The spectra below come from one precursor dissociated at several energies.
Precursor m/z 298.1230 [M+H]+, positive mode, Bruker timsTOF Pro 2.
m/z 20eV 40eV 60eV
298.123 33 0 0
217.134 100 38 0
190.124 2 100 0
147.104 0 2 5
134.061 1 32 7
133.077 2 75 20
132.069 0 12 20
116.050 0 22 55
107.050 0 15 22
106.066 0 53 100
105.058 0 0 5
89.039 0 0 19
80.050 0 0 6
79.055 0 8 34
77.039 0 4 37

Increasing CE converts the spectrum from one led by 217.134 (C13H17N2O+) to one led by 106.066 (C7H8N+).
{"fragments": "217.134 C13H17N2O+; 190.124 C12H16NO+; 134.061 C8H8NO+; 133.077 C8H9N2+; 132.069 C8H8N2+; 116.050 C8H6N+; 106.066 C7H8N+; 89.039 C7H5+", "formula": "C13H19N3O3S", "smiles": "CC(C)(C)C(=O)Nc1ccc2c(c1)N(S(N)(=O)=O)CC2"}
